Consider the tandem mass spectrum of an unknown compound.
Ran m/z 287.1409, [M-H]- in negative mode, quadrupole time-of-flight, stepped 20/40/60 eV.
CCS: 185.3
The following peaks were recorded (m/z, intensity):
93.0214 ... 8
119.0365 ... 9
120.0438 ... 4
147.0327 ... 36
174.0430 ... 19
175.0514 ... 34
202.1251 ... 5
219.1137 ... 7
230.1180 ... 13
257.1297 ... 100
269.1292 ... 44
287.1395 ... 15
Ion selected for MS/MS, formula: C16H19N2O3-. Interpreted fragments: 269.1292 C16H17N2O2-; 257.1297 C15H17N2O2-; 175.0514 C9H7N2O2-; 174.0430 C9H6N2O2-; 147.0327 C8H5NO2-. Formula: C16H20N2O3. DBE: 8. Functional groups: amide, alcohol, pyridine, alkyne. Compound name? 2-(cyclohexyloxy)-N-(4-hydroxybut-2-yn-1-yl)pyridine-4-carboxamide. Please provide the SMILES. O=C(NCC#CCO)c1ccnc(OC2CCCCC2)c1.
